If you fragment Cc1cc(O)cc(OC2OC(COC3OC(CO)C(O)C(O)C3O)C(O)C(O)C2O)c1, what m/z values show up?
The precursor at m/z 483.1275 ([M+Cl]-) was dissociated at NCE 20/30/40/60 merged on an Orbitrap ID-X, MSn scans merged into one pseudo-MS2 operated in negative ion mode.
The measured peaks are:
mass	Relative	Ion
55.0188	0.413	C3H3O-
59.0136	0.566	C2H3O2-
71.0136	0.317	C3H3O2-
85.0295	0.098	C4H5O2-
89.0241	0.495	C3H5O3-
101.0241	0.299	C4H5O3-
113.0245	0.116	C5H5O3-
119.0346	0.334	C4H7O4-
123.0449	0.532	C7H7O2-
125.0241	0.271	C6H5O3-
179.0554	0.249	C6H11O6-
221.0653	0.272	C8H13O7-
323.0969	0.594	C12H19O10-
447.1496	1.000	C19H27O12-
